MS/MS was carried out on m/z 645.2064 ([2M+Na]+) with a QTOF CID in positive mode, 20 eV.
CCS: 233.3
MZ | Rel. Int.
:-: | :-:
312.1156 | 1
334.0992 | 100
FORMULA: C14H15F2N3O3
PRECURSOR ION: C28H30F4N6NaO6+
